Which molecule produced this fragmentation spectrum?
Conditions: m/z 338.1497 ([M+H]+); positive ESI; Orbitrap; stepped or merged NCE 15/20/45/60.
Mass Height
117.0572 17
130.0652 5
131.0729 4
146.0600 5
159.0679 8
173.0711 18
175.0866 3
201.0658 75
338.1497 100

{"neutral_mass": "337.1426", "precursor_ion": "C19H20N3O3+", "fragments": "201.0658 C11H9N2O2+, 173.0711 C10H9N2O+, 159.0679 C10H9NO+, 146.0600 C9H8NO+, 117.0572 C8H7N+", "formula": "C19H19N3O3", "smiles": "CCOc1ccc(NC(=O)NCc2ccnc(-c3ccco3)c2)cc1"}
